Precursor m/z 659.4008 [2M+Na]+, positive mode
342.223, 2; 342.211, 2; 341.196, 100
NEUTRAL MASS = 318.2056
FORMULA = C17H26N4O2
FRAGMENTS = 341.196 C17H26N4NaO2+
INSTRUMENT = Bruker timsTOF Pro 2
COLLISION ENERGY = 40 eV
CCS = 265.1
